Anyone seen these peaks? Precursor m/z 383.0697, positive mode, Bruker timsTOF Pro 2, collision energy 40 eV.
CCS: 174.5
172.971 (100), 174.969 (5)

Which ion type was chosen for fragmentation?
[M+H]+
What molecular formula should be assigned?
C13H18BrF3N4O
Degree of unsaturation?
5
Molecular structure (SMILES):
Brc1cnn(C)c1CN1CCCC(C(=O)NCC(F)(F)F)C1
Best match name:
1-[(4-bromo-1-methyl-1H-pyrazol-5-yl)methyl]-N-(2,2,2-trifluoroethyl)piperidine-3-carboxamide
